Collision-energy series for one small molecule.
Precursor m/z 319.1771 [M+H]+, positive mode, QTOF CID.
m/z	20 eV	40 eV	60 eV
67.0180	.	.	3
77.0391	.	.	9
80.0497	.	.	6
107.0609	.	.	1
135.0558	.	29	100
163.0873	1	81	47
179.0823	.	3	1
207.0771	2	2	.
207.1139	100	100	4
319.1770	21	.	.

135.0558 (C7H7N2O+) becomes the base peak at high energy, while 207.1139 (C11H15N2O2+) holds that role at low energy.
Q: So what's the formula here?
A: C16H22N4O3
Q: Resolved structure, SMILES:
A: C1N(C(=O)c2nn(CC)c3c2CC(C)OC3C)CC1(O)CC#N
